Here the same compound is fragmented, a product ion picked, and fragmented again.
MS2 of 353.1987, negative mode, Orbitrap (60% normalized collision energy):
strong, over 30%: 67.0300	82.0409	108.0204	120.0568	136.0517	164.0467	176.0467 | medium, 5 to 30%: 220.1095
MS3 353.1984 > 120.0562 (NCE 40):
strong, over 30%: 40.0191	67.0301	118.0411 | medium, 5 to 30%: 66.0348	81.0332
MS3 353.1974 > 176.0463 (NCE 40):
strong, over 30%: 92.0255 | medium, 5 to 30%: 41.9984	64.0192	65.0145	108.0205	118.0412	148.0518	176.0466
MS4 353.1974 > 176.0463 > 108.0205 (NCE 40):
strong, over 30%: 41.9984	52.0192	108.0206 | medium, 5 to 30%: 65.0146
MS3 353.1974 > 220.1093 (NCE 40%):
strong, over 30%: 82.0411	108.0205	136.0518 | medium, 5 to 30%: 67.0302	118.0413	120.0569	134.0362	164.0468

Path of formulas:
C20H25N4O2- -(C14H19NO2)-> C6H6N3-
C20H25N4O2- -(C12H19N)-> C8H6N3O2- -(C4H4O)-> C4H2N3O-
C20H25N4O2- -(C9H11N)-> C11H14N3O2-
adduct: [M-H]-
formula: C20H26N4O2
smiles: Cc1cccc(N2CC(C(=O)Nc3ccnn3C(C)(C)C)CC2=O)c1C
